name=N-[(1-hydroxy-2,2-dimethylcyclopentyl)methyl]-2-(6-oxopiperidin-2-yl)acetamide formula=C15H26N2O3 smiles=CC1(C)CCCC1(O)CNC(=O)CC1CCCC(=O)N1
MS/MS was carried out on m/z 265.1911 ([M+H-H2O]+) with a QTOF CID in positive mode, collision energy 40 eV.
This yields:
98.060 100 [C5H8NO+] | 123.044 12 [C7H7O2+] | 140.072 12 [C7H10NO2+] | 109.101 8 [C8H13+] | 110.059 6 [C6H8NO+] | 70.066 4 [C4H8N+] | 81.071 3 [C6H9+] | 126.128 2 [C8H16N+]
